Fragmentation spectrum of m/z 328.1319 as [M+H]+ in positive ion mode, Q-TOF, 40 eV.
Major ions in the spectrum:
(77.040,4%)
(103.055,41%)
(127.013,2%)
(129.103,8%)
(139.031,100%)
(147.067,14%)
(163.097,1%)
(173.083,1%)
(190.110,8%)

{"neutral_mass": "327.1251", "precursor_ion": "C17H19ClN5+", "fragments": "190.110 C9H12N5+, 147.067 C7H7N4+, 139.031 C8H8Cl+, 103.055 C8H7+, 77.040 C6H5+", "formula": "C17H18ClN5", "groups": "tertiary amine; aniline nitrogen; nitrile; benzene ring; piperazine; aryl chloride", "smiles": "N1(c2nccnc2C#N)CCN(C(C)c2ccc(Cl)cc2)CC1"}
